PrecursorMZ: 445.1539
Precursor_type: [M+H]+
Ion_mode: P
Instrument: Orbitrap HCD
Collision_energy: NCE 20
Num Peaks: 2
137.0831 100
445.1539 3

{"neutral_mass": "444.1467", "precursor_ion": "C21H25N4O5S+", "formula": "C21H24N4O5S", "smiles": "C1CCCN1C(=O)c1cn[nH]c1-c1cc(S(=O)(=O)Nc2ccc(OC)cc2C)c(C)o1", "name": "N-(4-METHOXY-2-METHYLPHENYL)-2-METHYL-5-[4-(PYRROLIDINE-1-CARBONYL)-1H-PYRAZOL-5-YL]FURAN-3-SULFONAMIDE"}
